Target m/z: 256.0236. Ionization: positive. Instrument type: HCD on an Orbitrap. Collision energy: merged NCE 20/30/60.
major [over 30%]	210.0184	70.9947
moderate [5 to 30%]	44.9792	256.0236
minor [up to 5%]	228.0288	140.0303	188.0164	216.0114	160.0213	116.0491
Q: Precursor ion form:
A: [M+H]+
Q: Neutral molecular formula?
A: C11H7F2NO2S
Q: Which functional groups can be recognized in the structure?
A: carboxylic acid, benzene ring, thiazole, aryl fluoride
Q: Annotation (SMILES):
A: O=C(O)Cc1csc(-c2ccc(F)c(F)c2)n1
Q: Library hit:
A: 2-[2-(3,4-difluorophenyl)-1,3-thiazol-4-yl]acetic acid
